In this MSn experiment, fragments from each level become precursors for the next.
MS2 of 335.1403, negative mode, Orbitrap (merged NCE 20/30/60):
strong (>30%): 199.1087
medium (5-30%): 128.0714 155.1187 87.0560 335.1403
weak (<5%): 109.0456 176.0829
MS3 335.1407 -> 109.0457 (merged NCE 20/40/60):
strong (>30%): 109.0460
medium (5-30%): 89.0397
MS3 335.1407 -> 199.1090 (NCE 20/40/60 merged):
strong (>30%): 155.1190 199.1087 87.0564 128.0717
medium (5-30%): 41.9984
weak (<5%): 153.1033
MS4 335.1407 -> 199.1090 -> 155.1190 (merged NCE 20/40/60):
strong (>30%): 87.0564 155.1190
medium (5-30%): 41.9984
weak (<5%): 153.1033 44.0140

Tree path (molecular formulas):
C17H20FN2O4- -(C10H14N2O4)-> C7H6F-
C17H20FN2O4- -(C8H5FO)-> C9H15N2O3- -(CO2)-> C8H15N2O-
- Precursor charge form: [M-H]-
- Chemical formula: C17H21FN2O4
- SMILES: c1ccc(F)c(CC(=O)N(C)CC(=O)N2CCCC(C(=O)O)C2)c1
